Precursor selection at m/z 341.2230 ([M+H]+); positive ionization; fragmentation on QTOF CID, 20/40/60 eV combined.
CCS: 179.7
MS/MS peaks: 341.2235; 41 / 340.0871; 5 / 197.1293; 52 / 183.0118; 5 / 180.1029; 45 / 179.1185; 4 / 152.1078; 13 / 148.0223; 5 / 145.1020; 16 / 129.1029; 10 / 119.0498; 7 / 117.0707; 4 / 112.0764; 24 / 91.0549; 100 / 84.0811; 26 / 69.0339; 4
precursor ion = C21H29N2O2+
formula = C21H28N2O2
name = 1-cyclopropanecarbonyl-N-(1-cyclopropyl-2-phenylethyl)piperidine-3-carboxamide
smiles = O=C(NC(Cc1ccccc1)C1CC1)C1CCCN(C(=O)C2CC2)C1
